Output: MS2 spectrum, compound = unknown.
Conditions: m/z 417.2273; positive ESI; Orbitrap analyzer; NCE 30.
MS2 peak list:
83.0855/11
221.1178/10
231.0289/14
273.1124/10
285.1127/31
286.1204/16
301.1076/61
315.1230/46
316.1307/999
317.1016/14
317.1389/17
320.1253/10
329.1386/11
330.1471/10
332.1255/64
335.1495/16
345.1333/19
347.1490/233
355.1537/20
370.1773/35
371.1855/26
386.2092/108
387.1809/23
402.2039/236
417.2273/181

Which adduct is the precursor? [M+H]+. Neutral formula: C24H32O6. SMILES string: c12c(cc(OC)c(OC)c1OC)CC(C)C(C)Cc1cc(OC)c(OC)c(OC)c1-2. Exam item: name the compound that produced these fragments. schisandrin A.
